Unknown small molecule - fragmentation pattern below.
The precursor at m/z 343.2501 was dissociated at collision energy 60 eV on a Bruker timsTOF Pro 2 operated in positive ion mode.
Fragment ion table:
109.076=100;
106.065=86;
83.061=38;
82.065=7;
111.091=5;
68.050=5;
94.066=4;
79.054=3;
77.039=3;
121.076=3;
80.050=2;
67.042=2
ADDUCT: [M+H]+
FORMULA: C20H30N4O
SMILES: CCCC(=O)Nc1ccc(CNC(C)c2cnn(C(C)C)c2C)cc1
